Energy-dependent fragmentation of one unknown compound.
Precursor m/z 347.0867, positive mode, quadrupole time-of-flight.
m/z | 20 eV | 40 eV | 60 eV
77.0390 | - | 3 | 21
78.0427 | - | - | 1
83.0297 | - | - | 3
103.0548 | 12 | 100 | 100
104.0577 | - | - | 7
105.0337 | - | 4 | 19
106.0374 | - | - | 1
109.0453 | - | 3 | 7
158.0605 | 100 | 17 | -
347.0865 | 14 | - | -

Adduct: [M+H]+. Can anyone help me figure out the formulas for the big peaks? 158.0605 C10H8NO+; 77.0390 C6H5+. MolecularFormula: C17H15FN2O3S. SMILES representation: c1(F)ccc(C)c(S(=O)(=O)NCc2ncc(-c3ccccc3)o2)c1.
